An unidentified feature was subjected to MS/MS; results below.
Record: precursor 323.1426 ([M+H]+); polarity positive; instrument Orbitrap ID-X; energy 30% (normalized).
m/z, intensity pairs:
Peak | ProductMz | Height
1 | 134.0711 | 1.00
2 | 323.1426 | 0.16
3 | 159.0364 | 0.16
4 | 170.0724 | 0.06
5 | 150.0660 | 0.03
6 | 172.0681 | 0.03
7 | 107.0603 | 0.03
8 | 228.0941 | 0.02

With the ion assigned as [M+H]+, the free molecule has mass 323.1426 - 1.0073 = 322.1353.
Mass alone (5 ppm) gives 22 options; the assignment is C14H16F2N6O, error -0.1 ppm, RDBE 9.
Sub-formulas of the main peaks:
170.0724 C7H9FN3O+, loss of C7H8FN3
159.0364 C6H5F2N2O+, loss of C8H12N4
150.0660 C7H8N3O+, loss of C7H9F2N3
134.0711 C7H8N3+, loss of C7H9F2N3O
These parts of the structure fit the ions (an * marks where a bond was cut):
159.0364 *C(=O)c1cn(C)nc1C(F)F
134.0711 *C1CN(c2cnccn2)C1
Confirmed: CN(C(=O)c1cn(C)nc1C(F)F)C1CN(c2cnccn2)C1 (C14H16F2N6O).
